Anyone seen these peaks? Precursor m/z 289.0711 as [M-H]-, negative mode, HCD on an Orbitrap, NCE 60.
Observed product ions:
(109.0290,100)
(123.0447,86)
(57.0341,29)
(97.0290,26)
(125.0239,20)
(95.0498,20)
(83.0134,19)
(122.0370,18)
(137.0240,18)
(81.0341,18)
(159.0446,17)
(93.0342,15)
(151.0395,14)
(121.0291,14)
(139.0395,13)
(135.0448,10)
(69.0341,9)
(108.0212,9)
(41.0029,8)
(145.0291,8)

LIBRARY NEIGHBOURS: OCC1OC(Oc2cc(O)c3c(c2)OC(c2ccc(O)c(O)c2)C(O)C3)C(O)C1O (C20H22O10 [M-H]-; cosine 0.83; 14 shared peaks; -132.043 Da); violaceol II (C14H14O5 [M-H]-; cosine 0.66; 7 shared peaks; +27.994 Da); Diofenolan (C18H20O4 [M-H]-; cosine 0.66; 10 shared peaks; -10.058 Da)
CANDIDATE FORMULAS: C14H9F3N4 (+1.5 ppm), C15H14O6 (-2.3 ppm), C7H16ClFN4O5 (-3.3 ppm); 23 CHNOPSFCl formulas within 5 ppm
FORMULA: C15H14O6
FRAGMENTS: 123.0447 C7H7O2-, 109.0290 C6H5O2-, 57.0341 C3H5O-
RDBE: 9
CLASS: Flavonoids / Flavans
NP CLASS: Shikimates and Phenylpropanoids > Flavonoids > Flavan-3-ols
GROUPS: phenol; alcohol; benzene ring
SMILES: Oc1cc(O)c2c(c1)OC(c1ccc(O)c(O)c1)C(O)C2
